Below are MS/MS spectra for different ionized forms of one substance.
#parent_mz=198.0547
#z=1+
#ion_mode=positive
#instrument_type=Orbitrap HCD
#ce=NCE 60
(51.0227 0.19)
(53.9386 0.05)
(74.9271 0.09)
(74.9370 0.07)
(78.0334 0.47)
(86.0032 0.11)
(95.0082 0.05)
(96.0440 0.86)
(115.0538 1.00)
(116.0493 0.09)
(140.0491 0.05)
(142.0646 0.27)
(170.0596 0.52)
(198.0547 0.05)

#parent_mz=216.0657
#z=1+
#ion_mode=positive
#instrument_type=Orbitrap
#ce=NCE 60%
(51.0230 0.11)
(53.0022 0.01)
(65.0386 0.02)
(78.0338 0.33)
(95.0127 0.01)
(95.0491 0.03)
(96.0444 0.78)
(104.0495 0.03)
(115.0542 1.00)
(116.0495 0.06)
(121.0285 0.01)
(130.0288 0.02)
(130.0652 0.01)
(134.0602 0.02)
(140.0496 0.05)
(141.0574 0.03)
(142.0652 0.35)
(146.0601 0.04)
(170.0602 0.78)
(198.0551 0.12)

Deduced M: 215.0580 from 198.0547 as [M+H-H2O]+; 215.0584 from 216.0657 as [M+H]+.
1. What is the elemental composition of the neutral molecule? C12H9NO3
2. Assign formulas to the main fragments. from the [M+H-H2O]+ precursor, 170.0596 C11H8NO+, 142.0646 C10H8N+, 140.0491 C10H6N+, 96.0440 C5H6NO+, 78.0334 C5H4N+
3. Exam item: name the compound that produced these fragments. 2-(pyridin-2-yloxy)benzoic acid
4. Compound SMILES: O=C(O)c1ccccc1Oc1ccccn1
